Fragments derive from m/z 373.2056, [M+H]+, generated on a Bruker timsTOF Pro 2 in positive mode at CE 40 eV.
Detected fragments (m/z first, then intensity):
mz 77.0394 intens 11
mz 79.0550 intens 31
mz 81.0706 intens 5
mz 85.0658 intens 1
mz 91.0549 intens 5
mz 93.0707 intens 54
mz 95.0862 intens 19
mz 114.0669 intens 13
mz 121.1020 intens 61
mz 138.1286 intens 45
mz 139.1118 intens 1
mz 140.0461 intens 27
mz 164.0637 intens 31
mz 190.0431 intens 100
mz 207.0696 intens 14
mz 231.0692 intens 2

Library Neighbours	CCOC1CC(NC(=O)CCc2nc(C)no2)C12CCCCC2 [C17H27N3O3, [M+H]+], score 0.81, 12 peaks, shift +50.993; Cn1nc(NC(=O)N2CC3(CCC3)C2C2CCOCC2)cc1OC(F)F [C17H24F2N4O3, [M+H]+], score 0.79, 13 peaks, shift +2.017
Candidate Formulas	C12H30ClFN8S (-0.9 ppm), C17H26F2N4O3 (+2.8 ppm), C14H31Cl2FN6 (+3.2 ppm), C10H29FN10S2 (-5.1 ppm), C20H25FN4O2 (+5.8 ppm); 60 CHNOPSFCl formulas within 10 ppm
Formula	C17H26F2N4O3
Groups	urea, pyrazole
Smiles	O(c1cc(NC(=O)NC2CC(OCC)C23CCCCC3)nn1C)C(F)F
